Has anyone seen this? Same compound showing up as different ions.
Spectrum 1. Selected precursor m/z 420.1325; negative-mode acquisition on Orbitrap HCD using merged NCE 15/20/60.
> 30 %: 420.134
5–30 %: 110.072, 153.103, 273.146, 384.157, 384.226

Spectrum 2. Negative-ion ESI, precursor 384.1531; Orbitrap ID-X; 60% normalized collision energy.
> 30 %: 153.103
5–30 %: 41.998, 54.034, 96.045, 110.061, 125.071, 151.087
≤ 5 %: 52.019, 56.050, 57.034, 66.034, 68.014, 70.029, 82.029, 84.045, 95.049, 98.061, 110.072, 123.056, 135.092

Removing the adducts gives 385.1631 from 420.1325 as [M+Cl]-, 385.1604 from 384.1531 as [M-H]-.
Molecular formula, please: C18H22F3N3O3. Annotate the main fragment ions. from the [M+Cl]- precursor, 384.157 C18H21F3N3O3-. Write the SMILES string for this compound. FC(F)(F)Oc1ccc(CCNC(=O)N2CCCC2C(=O)NC2CC2)cc1.
